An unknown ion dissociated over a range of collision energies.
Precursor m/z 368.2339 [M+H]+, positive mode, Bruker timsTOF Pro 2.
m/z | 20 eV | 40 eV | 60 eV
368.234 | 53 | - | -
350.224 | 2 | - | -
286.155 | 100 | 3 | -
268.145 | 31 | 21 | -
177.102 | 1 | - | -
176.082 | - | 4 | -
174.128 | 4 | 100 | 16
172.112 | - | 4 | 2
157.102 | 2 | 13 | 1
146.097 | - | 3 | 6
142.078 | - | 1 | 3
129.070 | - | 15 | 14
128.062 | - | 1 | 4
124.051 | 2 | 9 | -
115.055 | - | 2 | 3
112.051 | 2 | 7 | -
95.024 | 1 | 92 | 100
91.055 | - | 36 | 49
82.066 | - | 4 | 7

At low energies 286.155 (C16H20N3O2+) dominates the spectrum; 95.024 (C4H3N2O+) does so at high energies.
{"fragments": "286.155 C16H20N3O2+, 268.145 C16H18N3O+, 174.128 C12H16N+, 157.102 C12H13+, 129.070 C10H9+, 95.024 C4H3N2O+, 91.055 C7H7+", "formula": "C22H29N3O2", "smiles": "n1c(C(=O)N2CCCC(CO)(c3ccccc3)C2)ccn1C1CCCCC1"}
